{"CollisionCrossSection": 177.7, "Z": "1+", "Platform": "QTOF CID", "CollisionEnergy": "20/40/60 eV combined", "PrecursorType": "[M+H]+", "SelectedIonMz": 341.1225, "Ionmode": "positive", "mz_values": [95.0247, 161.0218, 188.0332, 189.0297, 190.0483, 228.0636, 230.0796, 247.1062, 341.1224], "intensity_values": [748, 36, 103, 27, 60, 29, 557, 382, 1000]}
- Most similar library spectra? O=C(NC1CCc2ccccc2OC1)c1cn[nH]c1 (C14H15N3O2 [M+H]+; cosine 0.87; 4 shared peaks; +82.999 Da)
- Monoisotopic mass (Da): 340.1147
- Candidate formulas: C8H15F3N10S (-0.5 ppm), C15H15F3N4O2 (+1.5 ppm), C11H20F4O7 (+2.1 ppm), C11H11F3N10 (+9.4 ppm); 77 CHNOPSFCl formulas within 10 ppm
- Which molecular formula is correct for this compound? C15H15F3N4O2
- Main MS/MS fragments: 247.1062 C11H14F3N2O+; 230.0796 C11H11F3NO+; 190.0483 C8H7F3NO+; 188.0332 C8H5F3NO+; 161.0218 C7H4F3O+
- Groups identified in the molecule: amide, aniline nitrogen, benzene ring, pyrrolidine, pyrazole, trifluoromethyl
- Which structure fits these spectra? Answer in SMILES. O=C(NC1CCN(c2cccc(OC(F)(F)F)c2)C1)c1cn[nH]c1
- Identify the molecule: N-{1-[3-(trifluoromethoxy)phenyl]pyrrolidin-3-yl}-1H-pyrazole-4-carboxamide
